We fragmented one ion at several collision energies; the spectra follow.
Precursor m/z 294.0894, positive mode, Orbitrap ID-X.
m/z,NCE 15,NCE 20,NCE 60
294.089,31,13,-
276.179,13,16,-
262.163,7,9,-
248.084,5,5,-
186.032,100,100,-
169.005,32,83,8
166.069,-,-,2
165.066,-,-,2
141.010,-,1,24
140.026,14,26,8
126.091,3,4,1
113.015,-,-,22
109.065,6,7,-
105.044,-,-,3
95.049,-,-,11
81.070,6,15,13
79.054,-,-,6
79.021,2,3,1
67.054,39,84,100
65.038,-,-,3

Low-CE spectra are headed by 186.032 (C8H9ClNO2+); high-CE spectra are headed by 67.054 (C5H7+).
Ion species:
[M+H]+
Based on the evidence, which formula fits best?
C15H16ClNO3
Best-matching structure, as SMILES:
O=C(CC1C=CCC1)NC(C(=O)O)c1ccc(Cl)cc1
